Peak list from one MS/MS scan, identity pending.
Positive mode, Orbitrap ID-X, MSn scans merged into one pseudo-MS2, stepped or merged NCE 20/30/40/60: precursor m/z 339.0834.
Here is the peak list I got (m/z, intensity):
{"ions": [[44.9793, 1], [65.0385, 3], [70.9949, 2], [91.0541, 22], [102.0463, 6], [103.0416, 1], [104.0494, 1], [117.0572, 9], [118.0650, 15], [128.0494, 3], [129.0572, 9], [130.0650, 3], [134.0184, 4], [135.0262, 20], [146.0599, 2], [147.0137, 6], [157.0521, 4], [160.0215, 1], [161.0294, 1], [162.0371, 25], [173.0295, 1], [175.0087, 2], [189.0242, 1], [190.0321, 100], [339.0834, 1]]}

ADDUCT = [M+H]+
FORMULA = C15H18N2O3S2
SMILES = Cc1ccc(-c2c[nH]cc2C(=O)N2CCC(S(C)(=O)=O)C2)s1
